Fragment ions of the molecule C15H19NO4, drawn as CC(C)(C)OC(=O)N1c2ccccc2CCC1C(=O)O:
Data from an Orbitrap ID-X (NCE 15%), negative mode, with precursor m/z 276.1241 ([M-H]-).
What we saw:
30-100% | 130.066 / 158.061 / 176.071 / 202.051 / 232.134 / 276.124
5-30% | 73.065 / 146.061 / 174.056
0-5% | 144.045
